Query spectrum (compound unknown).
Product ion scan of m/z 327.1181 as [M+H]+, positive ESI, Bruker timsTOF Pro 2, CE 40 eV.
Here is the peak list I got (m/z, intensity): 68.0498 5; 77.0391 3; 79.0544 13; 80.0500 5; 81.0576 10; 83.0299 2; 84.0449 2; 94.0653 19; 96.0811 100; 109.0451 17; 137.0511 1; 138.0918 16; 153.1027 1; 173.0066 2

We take [M+H]+, so the intact neutral weighs 327.1181 - 1.0073 = 326.1108 Da.
65 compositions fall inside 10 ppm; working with C15H19FN2O3S (+2.4 ppm; RDBE 7).
Candidate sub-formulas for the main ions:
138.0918 C8H12NO+, loss of C7H8FNO2S
109.0451 C7H6F+, loss of C8H14N2O3S; fluorobenzyl
96.0811 C6H10N+, loss of C9H10FNO3S
94.0653 C6H8N+, loss of C9H12FNO3S
81.0576 C5H7N+, loss of C10H13FNO3S
80.0500 C5H6N+, loss of C10H14FNO3S
77.0391 C6H5+, loss of C9H15FN2O3S; phenyl
Identified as N-[(5-tert-butyl-1,3-oxazol-2-yl)methyl]-4-fluoro-3-methylbenzene-1-sulfonamide (C15H19FN2O3S); SMILES: Cc1cc(S(=O)(=O)NCc2ncc(C(C)(C)C)o2)ccc1F
